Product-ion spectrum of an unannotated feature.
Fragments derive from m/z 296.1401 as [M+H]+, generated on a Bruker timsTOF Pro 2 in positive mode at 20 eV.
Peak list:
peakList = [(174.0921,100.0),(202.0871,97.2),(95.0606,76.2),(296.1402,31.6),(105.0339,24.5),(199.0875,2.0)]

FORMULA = C17H17N3O2
SMILES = O=C(Nc1ccncc1)C1CCCN1C(=O)c1ccccc1
NAME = 1-benzoyl-N-(pyridin-4-yl)pyrrolidine-2-carboxamide
